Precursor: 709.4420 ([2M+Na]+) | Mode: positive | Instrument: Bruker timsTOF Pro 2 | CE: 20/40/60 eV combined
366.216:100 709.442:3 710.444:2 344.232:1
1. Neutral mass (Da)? 343.2260
2. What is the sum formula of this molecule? C20H29N3O2
3. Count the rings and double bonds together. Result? 8
